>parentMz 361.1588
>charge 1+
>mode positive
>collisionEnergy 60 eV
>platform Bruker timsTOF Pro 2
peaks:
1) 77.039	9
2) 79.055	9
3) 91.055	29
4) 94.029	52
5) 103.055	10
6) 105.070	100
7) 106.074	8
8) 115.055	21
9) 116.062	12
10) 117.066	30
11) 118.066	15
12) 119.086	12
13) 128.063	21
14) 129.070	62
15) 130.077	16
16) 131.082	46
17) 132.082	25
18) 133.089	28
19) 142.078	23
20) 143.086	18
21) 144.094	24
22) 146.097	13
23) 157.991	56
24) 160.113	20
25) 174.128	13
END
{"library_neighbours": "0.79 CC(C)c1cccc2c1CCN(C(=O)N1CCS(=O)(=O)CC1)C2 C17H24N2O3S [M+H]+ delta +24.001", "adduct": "[M+H]+", "formula": "C19H24N2O3S", "fragments": "157.991 C5H4NO3S+; 129.070 C10H9+; 105.070 C8H9+; 94.029 C5H4NO+; 91.055 C7H7+", "diagnostic_ions": "91.055 = benzyl/tropylium", "smiles": "CCOc1ccncc1S(=O)(=O)N1CC(c2ccc(C)cc2)CC1C"}
